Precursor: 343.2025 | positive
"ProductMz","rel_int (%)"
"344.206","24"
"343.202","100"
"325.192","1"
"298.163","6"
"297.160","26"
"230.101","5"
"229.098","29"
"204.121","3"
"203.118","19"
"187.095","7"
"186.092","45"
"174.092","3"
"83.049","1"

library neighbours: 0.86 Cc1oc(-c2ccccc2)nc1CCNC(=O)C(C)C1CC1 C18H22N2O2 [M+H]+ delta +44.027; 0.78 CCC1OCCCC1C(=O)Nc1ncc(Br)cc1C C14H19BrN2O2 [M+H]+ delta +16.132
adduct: [M+H]+
formula: C20H26N2O3
smiles: c1cccc(-c2nc(CCNC(=O)CC3CC(OCC)C3)c(C)o2)c1
name: 2-(3-ethoxycyclobutyl)-N-[2-(5-methyl-2-phenyl-1,3-oxazol-4-yl)ethyl]acetamide
instrument: Bruker timsTOF Pro 2
collision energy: 20 eV
ccs: 184.6
